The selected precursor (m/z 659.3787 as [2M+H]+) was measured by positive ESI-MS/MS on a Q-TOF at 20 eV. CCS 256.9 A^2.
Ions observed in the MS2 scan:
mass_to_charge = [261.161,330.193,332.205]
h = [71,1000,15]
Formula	C17H23N5O2
Smiles	CC1CN(C(=O)NCc2ccc(Cn3cncn3)cc2)CC(C)O1
